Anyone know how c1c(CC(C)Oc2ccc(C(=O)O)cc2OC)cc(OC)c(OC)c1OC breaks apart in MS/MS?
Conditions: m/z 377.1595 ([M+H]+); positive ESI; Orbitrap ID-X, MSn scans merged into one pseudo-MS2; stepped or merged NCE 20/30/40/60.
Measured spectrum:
S (>30%): 209.117. M (5-30%): 91.054 107.049 119.049 147.044 151.075 163.076 178.099 179.070 181.086 194.094. W (<5%): 168.078.
